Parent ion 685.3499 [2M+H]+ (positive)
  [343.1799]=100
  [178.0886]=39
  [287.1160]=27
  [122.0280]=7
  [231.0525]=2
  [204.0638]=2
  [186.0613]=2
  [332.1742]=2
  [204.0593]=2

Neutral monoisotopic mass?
342.1726
Molecular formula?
C15H26N4O3S
Connectivity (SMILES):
CC(C)(C)n1cc(NC(=O)N2CCC(C)(C)S(=O)(=O)CC2)cn1
Instrument:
Bruker timsTOF Pro 2
Energy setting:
20/40/60 eV combined
CCS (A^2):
248.1
